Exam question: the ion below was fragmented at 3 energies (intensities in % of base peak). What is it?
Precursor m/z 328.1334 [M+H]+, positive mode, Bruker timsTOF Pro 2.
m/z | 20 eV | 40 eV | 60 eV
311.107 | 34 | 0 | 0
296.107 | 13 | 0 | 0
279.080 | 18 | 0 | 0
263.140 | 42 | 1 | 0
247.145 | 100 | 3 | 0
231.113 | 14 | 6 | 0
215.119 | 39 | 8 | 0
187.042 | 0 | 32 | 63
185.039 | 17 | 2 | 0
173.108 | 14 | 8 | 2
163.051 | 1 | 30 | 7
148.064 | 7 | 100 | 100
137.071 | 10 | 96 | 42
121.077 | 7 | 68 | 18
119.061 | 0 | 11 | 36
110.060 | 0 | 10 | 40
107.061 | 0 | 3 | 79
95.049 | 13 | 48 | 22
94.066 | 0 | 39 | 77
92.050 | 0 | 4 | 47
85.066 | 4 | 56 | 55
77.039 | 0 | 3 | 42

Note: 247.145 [C14H19N2O2+] is the top peak at low CE, replaced by 148.064 [C8H8N2O+] once the energy is high.
- Proposed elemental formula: C14H21N3O4S
- 2D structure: C(=O)(CC1(OC)CCC1)Nc1cc(S(N)(=O)=O)ccc1NC
